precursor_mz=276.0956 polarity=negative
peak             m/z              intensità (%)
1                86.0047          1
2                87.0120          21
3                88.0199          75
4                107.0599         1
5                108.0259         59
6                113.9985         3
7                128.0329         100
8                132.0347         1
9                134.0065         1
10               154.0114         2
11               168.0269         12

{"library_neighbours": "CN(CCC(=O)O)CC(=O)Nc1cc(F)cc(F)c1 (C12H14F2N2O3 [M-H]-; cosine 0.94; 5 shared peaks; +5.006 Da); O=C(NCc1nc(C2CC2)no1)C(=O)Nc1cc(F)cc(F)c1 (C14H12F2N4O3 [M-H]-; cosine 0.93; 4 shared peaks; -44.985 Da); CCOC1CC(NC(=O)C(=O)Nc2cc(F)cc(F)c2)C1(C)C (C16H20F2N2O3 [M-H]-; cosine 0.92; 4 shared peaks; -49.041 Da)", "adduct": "[M-H]-", "neutral_mass": "277.1027", "formula": "C14H13F2N3O", "fragments": "168.0269 C8H4F2NO-; 128.0329 C6H4F2N-; 108.0259 C6H3FN-; 87.0120 C6HN-", "smiles": "Fc1cc(F)cc(NC(=O)CN(C)c2ccccn2)c1", "instrument": "Bruker timsTOF Pro 2", "collision_energy": "60 eV", "ccs": "162.5"}
